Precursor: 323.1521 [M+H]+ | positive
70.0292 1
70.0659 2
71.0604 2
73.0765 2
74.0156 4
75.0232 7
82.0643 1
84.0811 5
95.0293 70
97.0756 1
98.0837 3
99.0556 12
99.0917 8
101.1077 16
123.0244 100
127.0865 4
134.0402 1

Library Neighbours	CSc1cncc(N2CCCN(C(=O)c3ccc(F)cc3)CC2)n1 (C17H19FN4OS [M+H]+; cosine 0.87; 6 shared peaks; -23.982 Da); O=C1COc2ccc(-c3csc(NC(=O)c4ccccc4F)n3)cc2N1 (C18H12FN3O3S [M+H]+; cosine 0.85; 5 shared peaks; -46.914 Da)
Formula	C15H19FN4O3
Groups	amide; urea; benzene ring; aryl fluoride
Smiles	NC(=O)N1CCCN(C(=O)CNC(=O)c2cccc(F)c2)CC1
Instrument	Bruker timsTOF Pro 2
Collision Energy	60 eV
Ccs	168.7
